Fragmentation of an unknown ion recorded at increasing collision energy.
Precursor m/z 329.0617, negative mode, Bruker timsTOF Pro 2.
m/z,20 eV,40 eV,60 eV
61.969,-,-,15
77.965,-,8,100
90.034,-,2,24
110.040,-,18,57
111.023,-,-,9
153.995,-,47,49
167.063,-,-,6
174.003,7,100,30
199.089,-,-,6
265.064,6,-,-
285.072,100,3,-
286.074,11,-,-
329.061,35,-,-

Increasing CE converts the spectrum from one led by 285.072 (C12H14FN2O3S-) to one led by 77.965 (NO2S-).
Question: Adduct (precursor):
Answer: [M-H]-
Question: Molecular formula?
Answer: C13H15FN2O5S
Question: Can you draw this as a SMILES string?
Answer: NC(=O)C1CCC(NS(=O)(=O)c2ccc(C(=O)O)cc2F)C1
